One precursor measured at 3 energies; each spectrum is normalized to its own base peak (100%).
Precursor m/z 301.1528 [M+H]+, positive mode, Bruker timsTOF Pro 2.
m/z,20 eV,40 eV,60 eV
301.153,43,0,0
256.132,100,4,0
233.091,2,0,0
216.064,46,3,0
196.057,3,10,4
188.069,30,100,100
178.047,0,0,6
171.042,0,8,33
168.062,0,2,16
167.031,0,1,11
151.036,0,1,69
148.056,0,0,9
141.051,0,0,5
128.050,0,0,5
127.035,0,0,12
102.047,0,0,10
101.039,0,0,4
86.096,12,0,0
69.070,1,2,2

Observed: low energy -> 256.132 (C14H17F3N+) base peak; high energy -> 188.069 (C9H9F3N+) base peak.
Which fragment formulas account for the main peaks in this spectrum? 256.132 C14H17F3N+, 216.064 C10H9F3NO+, 188.069 C9H9F3N+, 171.042 C9H6F3+, 168.062 C9H8F2N+, 127.035 C7H5F2+, 86.096 C5H12N+
Deduce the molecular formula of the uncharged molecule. C15H19F3N2O
Propose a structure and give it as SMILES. CC(NCC1CCC1)(C(N)=O)c1cccc(C(F)(F)F)c1
